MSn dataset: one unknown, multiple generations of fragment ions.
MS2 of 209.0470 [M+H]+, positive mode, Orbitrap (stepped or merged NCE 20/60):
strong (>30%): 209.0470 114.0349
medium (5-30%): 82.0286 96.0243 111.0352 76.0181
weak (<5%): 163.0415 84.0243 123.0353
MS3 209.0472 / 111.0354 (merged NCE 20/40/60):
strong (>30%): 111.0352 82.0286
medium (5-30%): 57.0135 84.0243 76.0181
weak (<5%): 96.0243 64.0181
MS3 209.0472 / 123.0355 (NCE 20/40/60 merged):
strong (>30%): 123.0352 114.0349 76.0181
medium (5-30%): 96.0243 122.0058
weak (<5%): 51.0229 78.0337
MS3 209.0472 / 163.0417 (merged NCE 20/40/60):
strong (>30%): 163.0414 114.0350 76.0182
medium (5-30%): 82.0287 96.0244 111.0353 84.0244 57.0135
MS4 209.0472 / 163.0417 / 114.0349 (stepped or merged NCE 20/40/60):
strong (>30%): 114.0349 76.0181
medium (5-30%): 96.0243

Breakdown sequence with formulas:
C8H6FN4O2+, minus CH2O2 gives C7H4FN4+
From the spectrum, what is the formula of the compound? C8H5FN4O2. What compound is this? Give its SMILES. O=C(O)c1ncn(-c2ncccc2F)n1.
